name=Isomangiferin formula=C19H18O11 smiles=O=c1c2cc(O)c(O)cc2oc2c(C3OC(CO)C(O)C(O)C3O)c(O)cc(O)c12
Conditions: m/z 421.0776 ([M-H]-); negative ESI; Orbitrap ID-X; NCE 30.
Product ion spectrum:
259.0239=5 [C13H7O6-] 271.0244=2 [C14H7O6-] 301.0343=100 [C15H9O7-] 313.0343=3 [C16H9O7-]
331.0446=78 [C16H11O8-] 343.0446=3 [C17H11O8-] 421.0762=6 [C19H17O11-]
